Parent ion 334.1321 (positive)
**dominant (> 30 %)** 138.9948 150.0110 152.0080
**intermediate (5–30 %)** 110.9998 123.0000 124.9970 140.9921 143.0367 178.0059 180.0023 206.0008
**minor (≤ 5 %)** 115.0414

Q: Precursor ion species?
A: [M+H]+
Q: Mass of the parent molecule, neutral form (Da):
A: 333.1244
Q: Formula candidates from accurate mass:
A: C10H19F4N5OS (+0.5 ppm), C17H20ClN3O2 (+1.3 ppm), C16H20N3O3P (+1.8 ppm), C10H16F5N5O2 (+7.2 ppm), C20H16FN3O (-8.8 ppm); 58 CHNOPSFCl formulas within 10 ppm
Q: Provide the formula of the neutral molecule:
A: C17H20ClN3O2
Q: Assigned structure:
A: CC(N)C1CCCN(C(=O)c2ncoc2-c2ccccc2Cl)C1
Q: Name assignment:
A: 1-{1-[5-(2-chlorophenyl)-1,3-oxazole-4-carbonyl]piperidin-3-yl}ethan-1-amine
Q: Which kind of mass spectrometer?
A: Bruker timsTOF Pro 2
Q: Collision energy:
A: 60 eV
Q: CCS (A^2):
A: 171.1
